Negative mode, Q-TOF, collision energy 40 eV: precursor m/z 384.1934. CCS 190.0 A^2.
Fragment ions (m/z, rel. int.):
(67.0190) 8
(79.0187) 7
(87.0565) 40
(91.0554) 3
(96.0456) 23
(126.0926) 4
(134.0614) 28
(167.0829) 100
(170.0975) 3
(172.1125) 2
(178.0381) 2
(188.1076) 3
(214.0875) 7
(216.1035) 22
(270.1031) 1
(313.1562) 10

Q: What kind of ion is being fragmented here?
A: [M-H]-
Q: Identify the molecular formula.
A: C21H27N3O4
Q: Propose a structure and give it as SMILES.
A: C(NC(=O)c1ccccc1C)(C(=O)N(C)CC(=O)NCc1ccco1)C(C)C
